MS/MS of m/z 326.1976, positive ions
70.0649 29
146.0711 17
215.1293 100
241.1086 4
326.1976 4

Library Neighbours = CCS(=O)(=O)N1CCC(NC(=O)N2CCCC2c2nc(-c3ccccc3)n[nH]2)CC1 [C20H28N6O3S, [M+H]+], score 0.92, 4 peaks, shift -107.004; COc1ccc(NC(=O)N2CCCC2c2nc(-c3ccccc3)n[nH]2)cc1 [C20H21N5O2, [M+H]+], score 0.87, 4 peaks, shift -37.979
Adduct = [M+H]+
Formula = C18H23N5O
Diagnostic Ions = 70.0649 = pyrrolinium (proline/pyrrolidine immonium)
Rdbe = 10
Smiles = c1ccccc1-c1n[nH]c(C2CCCN2C(=O)NC2CCCC2)n1
Instrument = Orbitrap ID-X
Collision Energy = 20% (normalized)
